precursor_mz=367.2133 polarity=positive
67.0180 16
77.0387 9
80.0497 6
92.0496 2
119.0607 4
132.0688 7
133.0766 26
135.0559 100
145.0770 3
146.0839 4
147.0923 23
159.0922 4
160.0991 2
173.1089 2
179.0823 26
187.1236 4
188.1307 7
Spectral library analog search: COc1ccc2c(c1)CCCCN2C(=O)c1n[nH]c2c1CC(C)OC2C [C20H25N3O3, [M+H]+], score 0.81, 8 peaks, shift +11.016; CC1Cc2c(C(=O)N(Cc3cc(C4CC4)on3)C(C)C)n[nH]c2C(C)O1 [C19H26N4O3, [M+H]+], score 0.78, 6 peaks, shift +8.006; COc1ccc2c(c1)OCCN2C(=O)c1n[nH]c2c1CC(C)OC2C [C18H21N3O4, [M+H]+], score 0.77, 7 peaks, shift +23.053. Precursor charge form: [M+H]+. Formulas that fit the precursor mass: C21H26N4O2 (+1.2 ppm), C13H31ClN8S (-5.6 ppm), C16H32FN2O4P (-6.4 ppm), C21H31FO2S (+8.6 ppm), C11H30N10S2 (-9.9 ppm); 42 CHNOPSFCl formulas within 10 ppm. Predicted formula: C21H26N4O2. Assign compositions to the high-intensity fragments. 188.1307 C12H16N2+, 179.0823 C9H11N2O2+, 147.0923 C9H11N2+, 135.0559 C7H7N2O+, 133.0766 C8H9N2+, 132.0688 C8H8N2+, 80.0497 C5H6N+, 77.0387 C6H5+. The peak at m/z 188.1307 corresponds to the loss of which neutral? C9H11N2O2. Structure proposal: C(=O)(c1n[nH]c2c1CC(C)OC2C)N1CCN(CC2CC2)c2ccccc21. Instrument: Bruker timsTOF Pro 2. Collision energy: 60 eV. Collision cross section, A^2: 186.4.
